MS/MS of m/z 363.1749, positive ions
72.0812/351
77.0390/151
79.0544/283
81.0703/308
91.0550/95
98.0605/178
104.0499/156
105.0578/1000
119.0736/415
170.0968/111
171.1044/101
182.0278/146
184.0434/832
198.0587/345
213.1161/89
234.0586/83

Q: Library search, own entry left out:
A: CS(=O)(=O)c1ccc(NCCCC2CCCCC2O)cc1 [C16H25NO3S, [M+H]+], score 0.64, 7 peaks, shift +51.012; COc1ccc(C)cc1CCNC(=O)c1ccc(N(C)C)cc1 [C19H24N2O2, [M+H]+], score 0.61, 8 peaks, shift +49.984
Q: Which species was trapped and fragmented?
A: [M+H]+
Q: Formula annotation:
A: C19H26N2O3S
Q: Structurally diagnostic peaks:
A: 77.0390 = phenyl
Q: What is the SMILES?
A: CS(=O)(=O)c1ccc(N2CCC3(CC2)CC3C(=O)N2CCCC2)cc1
Q: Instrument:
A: Bruker timsTOF Pro 2
Q: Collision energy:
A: 60 eV
Q: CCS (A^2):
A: 192.6
